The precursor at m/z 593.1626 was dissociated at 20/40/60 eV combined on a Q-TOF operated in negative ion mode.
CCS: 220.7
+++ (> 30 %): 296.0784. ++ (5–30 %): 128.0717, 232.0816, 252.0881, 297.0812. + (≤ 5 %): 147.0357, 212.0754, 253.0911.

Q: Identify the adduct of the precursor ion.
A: [2M-H]-
Q: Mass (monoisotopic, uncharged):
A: 297.0846
Q: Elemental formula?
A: C11H17F2NO4S
Q: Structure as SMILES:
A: O=C(O)C1CCCN(S(=O)(=O)CC2CC(F)(F)C2)C1
